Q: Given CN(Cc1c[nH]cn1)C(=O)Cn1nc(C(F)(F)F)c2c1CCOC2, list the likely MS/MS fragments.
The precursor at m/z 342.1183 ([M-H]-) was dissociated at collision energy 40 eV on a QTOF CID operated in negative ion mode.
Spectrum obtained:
	68.9956 | 0.02 "CF3-"
	135.0359 | 0.06
	149.0333 | 0.04 "C5H4F3N2-"
	155.0427 | 0.47 "C7H5F2N2-"
	161.0328 | 0.03 "C6H4F3N2-"
	173.0316 | 0.03 "C7H4F3N2-"
	175.0487 | 1.00 "C7H6F3N2-"
	232.0704 | 0.29 "C9H9F3N3O-"
Collision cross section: 174.2
